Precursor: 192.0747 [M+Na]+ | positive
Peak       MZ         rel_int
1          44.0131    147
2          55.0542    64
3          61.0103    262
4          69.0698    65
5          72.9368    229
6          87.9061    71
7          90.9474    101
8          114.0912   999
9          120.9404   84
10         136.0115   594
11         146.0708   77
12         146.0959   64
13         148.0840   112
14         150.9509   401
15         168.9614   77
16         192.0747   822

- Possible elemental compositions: C7H11N3O2 (+2.1 ppm), C4H12FN3O3 (-4.7 ppm)
- Predicted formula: C7H11N3O2
- Annotated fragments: 148.0840 C6H11N3Na+; 136.0115 C3H3N3NaO2+; 55.0542 C4H7+
- Proposed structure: CC(C)(C)n1cc(C(=O)O)nn1
- MS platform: Orbitrap ID-X, MSn scans merged into one pseudo-MS2
- CE: NCE 20/30/40/60 merged
